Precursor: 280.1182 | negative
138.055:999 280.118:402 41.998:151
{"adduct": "[M-H]-", "neutral_mass": "281.1263", "formula": "C14H19NO5", "groups": "carboxylic acid; amide; furan", "smiles": "Cc1cc(C(=O)NCC2(C(=O)O)CCOCC2)c(C)o1", "instrument": "Orbitrap ID-X", "collision_energy": "30% (normalized)"}
